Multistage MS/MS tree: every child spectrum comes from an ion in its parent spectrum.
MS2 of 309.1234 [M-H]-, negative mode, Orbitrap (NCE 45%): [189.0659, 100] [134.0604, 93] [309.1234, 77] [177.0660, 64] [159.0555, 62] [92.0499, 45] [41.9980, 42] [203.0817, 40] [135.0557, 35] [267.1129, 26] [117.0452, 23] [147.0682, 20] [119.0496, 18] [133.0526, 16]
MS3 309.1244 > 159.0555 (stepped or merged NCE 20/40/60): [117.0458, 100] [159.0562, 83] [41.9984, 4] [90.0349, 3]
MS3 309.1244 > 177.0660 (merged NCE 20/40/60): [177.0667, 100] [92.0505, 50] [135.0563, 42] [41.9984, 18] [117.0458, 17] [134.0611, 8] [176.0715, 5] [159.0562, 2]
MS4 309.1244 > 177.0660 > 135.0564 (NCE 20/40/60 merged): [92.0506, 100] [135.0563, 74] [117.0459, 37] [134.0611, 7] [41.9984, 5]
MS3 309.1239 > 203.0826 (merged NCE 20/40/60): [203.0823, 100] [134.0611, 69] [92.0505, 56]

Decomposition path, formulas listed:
C18H17N2O3- -(C9H10O2)-> C9H7N2O-
C18H17N2O3- -(C9H8O)-> C9H9N2O2- -(C2H2O)-> C7H7N2O-
C18H17N2O3- -(C7H6O)-> C11H11N2O2-
1. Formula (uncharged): C18H18N2O3
2. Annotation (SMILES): c1cc(C(=O)NCC2COc3ccccc32)ccc1NC(C)=O
